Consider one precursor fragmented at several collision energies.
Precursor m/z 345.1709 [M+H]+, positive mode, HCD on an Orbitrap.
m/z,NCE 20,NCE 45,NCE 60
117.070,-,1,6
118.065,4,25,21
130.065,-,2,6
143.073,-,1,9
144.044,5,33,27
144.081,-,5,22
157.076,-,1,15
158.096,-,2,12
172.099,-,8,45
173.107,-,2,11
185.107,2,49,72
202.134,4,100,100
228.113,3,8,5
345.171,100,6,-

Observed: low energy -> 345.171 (C21H21N4O+) base peak; high energy -> 202.134 (C12H16N3+) base peak.
Fragments	202.134 C12H16N3+, 185.107 C12H13N2+, 173.107 C11H13N2+, 172.099 C11H12N2+, 157.076 C10H9N2+, 144.044 C9H6NO+, 118.065 C8H8N+
Formula	C21H20N4O
Smiles	Cn1nccc1-c1ccc(CCNC(=O)c2cc3ccccc3[nH]2)cc1
